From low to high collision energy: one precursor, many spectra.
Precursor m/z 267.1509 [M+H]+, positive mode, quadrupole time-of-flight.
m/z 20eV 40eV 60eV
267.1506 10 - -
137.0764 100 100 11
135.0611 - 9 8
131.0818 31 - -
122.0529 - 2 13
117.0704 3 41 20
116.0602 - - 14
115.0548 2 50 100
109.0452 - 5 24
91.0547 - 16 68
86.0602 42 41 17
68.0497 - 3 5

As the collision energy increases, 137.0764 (C9H10F+) gives way to 115.0548 (C9H7+) as the dominant ion.
Main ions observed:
137.0764 C9H10F+; 131.0818 C5H11N2O2+; 122.0529 C8H7F+; 117.0704 C9H9+; 115.0548 C9H7+; 109.0452 C7H6F+; 91.0547 C7H7+; 86.0602 C4H8NO+
Write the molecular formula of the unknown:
C14H19FN2O2
Which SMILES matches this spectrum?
Cc1ccc(C(C)NC(=O)C2CC(O)CN2)cc1F
Identify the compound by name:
N-[1-(3-fluoro-4-methylphenyl)ethyl]-4-hydroxypyrrolidine-2-carboxamide
